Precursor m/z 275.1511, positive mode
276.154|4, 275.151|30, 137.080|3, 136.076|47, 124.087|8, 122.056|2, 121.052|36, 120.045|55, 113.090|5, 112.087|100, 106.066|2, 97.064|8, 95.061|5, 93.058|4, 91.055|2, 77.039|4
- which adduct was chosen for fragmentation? [M+H]+
- Possible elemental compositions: C9H21F3N4S (-0.3 ppm), C12H23N2O3P (-2.9 ppm), C14H18N4O2 (+3.1 ppm), C8H20F2N4O4 (-5.2 ppm), C9H19ClN8 (+6.2 ppm); 13 CHNOPSFCl formulas within 10 ppm
- What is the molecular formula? C14H18N4O2
- Any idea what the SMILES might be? COc1ccccc1NCC(=O)Nc1cc(C)nn1C
- Which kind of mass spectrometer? Bruker timsTOF Pro 2
- CE: stepped 20/40/60 eV
- Collision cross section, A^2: 168.1
